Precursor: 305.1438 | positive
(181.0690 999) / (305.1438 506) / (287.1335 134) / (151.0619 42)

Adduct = [M+H]+
Candidate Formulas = C15H20N4OS (+2.4 ppm), C12H18F6N2 (-2.9 ppm), C7H16F4N8O (-5.9 ppm), C14H24O5S (+6.8 ppm), C9H20ClF3N6 (-8.2 ppm); 32 CHNOPSFCl formulas within 10 ppm
Formula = C15H20N4OS
Precursor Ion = C15H21N4OS+
Fragments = 287.1335 C15H19N4S+; 181.0690 C10H13OS+; 151.0619 C6H7N4O+
Neutral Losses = H2O (water) to 287.1335
Rdbe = 8
Smiles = CCCc1sc(C(=O)NCc2nccc(N)n2)cc1CC
Instrument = Bruker timsTOF Pro 2
Collision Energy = 20 eV
Ccs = 180.6
